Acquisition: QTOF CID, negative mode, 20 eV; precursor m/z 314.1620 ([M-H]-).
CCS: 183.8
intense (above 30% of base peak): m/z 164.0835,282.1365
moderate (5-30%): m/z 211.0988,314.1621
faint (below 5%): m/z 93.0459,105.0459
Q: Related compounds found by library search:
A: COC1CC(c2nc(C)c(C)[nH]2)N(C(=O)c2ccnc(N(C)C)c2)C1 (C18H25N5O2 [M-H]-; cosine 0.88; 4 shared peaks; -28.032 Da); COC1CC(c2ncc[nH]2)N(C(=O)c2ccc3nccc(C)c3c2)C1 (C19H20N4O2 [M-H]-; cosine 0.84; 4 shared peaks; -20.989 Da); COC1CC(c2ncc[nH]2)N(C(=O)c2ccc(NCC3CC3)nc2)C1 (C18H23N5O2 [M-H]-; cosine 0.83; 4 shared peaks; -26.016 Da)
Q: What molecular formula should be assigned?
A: C16H21N5O2
Q: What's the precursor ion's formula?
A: C16H20N5O2-
Q: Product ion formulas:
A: 282.1365 C15H16N5O-; 211.0988 C12H11N4-; 164.0835 C8H10N3O-
Q: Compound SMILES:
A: CCNC(=O)c1ccc(N2CC(OC)CC2c2ncc[nH]2)nc1
